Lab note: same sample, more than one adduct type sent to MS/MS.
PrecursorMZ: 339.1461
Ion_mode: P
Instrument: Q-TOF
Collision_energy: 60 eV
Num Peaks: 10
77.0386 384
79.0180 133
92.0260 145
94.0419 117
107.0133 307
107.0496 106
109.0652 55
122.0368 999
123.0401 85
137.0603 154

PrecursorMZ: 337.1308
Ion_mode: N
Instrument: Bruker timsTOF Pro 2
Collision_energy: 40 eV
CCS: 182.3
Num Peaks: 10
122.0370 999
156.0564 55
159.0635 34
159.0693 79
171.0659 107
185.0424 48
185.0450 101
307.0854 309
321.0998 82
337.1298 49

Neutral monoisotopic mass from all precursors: 338.1388 from 339.1461 as [M+H]+; 338.1381 from 337.1308 as [M-H]-.
Formula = C18H18N4O3
Fragments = from the [M-H]- precursor, 321.0998 C17H13N4O3-; 307.0854 C16H11N4O3-; 171.0659 C9H7N4-; 159.0693 C8H7N4-; 156.0564 C9H6N3-
Smiles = c1(NC(=O)c2cc(OC)cc(OC)c2)ccccc1-c1nncn1C
